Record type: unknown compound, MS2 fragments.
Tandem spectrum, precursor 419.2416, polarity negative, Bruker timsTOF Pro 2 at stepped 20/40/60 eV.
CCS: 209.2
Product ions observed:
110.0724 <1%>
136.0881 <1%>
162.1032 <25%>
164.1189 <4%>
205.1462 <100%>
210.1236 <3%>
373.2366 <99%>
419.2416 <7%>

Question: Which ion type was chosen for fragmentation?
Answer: [M+HCOO]-
Question: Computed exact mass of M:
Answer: 374.2430
Question: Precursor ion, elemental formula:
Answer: C20H31N6O4-
Question: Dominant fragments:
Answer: 373.2366 C19H29N6O2-; 210.1236 C10H16N3O2-; 205.1462 C11H17N4-; 164.1189 C9H14N3-; 162.1032 C9H12N3-
Question: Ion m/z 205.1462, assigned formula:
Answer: C11H17N4-
Question: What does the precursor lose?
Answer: CH2O2 (formic acid from the adduct) to 373.2366
Question: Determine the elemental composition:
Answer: C19H30N6O2
Question: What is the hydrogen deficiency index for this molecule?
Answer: 8
Question: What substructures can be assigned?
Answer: lactam; urea
Question: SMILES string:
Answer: C1CN(C(=O)NCCCN2CCCC2=O)C(C)c2nnc(C3CCCC3)n21
